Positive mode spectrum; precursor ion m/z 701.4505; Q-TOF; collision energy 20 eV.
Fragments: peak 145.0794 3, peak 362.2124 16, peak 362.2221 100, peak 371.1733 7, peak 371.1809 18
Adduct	[2M+Na]+
Neutral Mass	339.2311
Formula	C21H29N3O
Rdbe	9
